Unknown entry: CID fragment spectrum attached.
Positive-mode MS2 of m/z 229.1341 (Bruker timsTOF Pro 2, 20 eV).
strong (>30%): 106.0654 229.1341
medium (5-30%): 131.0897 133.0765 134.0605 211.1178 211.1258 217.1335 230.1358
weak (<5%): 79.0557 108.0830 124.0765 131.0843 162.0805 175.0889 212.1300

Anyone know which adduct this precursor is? [M+H-H2O]+
Formula: C14H18N2O2
Compound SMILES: C=CC1OCCC1NC(=O)c1cc(CC)ccn1
